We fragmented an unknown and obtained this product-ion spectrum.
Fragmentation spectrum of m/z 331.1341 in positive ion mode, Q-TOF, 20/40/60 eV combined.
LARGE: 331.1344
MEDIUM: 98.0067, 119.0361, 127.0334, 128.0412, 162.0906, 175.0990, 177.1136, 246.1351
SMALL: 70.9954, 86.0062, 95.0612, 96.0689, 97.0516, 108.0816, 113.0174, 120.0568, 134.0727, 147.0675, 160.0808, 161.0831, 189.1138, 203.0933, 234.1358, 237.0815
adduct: [M+H]+
neutral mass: 330.1263
precursor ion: C15H19N6OS+
fragments: 246.1351 C12H16N5O+; 177.1136 C9H13N4+; 175.0990 C9H11N4+; 119.0361 C5H3N4+; 98.0067 C4H4NS+
formula: C15H18N6OS
rdbe: 10
groups: amide, pyrimidine
smiles: CN(Cc1ccns1)C(=O)c1cc(C(C)(C)C)n2ncnc2n1
